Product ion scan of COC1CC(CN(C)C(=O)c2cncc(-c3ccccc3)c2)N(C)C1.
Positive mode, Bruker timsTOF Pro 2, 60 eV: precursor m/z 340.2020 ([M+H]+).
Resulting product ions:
strong (>30%): 96.0816 127.0549 154.0659
medium (5-30%): 80.0504 81.0582 82.0658 94.0659 128.1078 153.0580 182.0608
weak (<5%): 68.0505 77.0396 79.0550 84.0818 156.0817
